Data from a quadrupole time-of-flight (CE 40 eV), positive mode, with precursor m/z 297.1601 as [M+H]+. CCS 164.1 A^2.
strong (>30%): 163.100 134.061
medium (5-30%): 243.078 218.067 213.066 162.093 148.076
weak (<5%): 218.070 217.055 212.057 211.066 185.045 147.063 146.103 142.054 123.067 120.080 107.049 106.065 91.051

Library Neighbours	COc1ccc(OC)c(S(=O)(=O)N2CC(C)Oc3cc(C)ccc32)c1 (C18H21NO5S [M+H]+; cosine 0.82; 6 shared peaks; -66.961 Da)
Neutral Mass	296.1525
Formula	C18H20N2O2
Precursor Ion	C18H21N2O2+
Fragments	218.070 C16H10O+, 163.100 C10H13NO+, 162.093 C10H12NO+, 148.076 C9H10NO+, 142.054 C9H6N2+, 134.061 C8H8NO+, 107.049 C7H7O+, 106.065 C7H8N+
Smiles	Cc1ccc2c(c1)OC(C)CN2Cc1ccc(C(N)=O)cc1
